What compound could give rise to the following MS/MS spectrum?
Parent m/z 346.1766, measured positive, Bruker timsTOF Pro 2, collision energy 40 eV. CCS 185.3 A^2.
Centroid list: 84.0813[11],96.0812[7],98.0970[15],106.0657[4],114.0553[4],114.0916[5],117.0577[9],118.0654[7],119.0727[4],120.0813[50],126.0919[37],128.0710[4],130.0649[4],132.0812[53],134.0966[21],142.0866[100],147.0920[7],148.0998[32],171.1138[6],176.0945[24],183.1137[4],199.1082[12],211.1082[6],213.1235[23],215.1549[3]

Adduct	[M+H]+
Formula	C18H23N3O4
Smiles	C1CCCN(CC(=O)O)C(=O)C1N1CCN(c2ccccc2)C(=O)C1
